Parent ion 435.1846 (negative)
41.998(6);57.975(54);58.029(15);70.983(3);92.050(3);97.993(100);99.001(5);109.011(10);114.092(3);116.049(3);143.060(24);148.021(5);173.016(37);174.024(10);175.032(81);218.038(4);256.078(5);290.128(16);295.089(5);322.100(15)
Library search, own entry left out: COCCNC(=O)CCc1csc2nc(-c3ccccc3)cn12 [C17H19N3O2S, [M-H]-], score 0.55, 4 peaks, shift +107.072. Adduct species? [M-H]-. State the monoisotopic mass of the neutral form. 436.1933. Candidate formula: C24H28N4O2S. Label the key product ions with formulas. 290.128 C18H16N3O-; 175.032 C9H7N2S-; 173.016 C9H5N2S-; 97.993 C3H2N2S-; 57.975 CNS-. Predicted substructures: amide; thioether; benzene ring; imidazole. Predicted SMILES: Cc1ccc(CNC(=O)c2ccc(-n3ccnc3SCC(=O)NC(C)(C)C)cc2)cc1. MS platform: Orbitrap ID-X. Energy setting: NCE 60%.
